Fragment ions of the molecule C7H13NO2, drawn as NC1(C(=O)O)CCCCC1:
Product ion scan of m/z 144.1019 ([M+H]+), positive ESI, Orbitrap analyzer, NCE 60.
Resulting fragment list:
Mass|int|assignment
41.0384|0.105|C3H5+
43.0176|0.101|C2H3O+
53.0383|0.183|C4H5+
56.0492|0.373|C3H6N+
67.0538|0.096|C5H7+
79.0538|0.604|C6H7+
81.0695|1.000|C6H9+
98.0960|0.684|C6H12N+
